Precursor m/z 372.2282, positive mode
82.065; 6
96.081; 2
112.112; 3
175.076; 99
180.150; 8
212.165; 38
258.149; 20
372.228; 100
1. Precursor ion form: [M+H]+
2. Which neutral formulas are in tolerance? C21H29N3O3 (+0.1 ppm), C12H31FN7O3P (-0.2 ppm), C15H30N7O2P (+2.9 ppm); 22 CHNOPSFCl formulas within 5 ppm
3. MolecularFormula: C21H29N3O3
4. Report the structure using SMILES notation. CCN1CCN(C2CCN(C(=O)c3cccc(C4CCOC4)c3)CC2)C1=O
5. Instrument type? Orbitrap ID-X
6. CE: NCE 20%
